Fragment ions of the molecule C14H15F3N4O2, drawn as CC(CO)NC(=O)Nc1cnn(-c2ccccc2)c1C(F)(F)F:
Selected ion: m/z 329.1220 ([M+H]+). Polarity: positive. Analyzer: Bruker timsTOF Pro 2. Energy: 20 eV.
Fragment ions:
S, above 30% of base peak: m/z 329.122 [C14H16F3N4O2+] / 309.116 [C14H15F2N4O2+] / 76.076 [C3H10NO+]
M, 5-30%: m/z 311.114 [C14H14F3N4O+] / 269.103 [C14H13N4O2+] / 254.055 [C11H7F3N3O+] / 234.046 / 231.069 [C8H9F2N4O2+] / 228.075 [C10H9F3N3+] / 208.068 [C10H8F2N3+]
W, below 5%: m/z 291.105 [C14H13F2N4O+] / 251.075 [C8H10F3N4O2+]
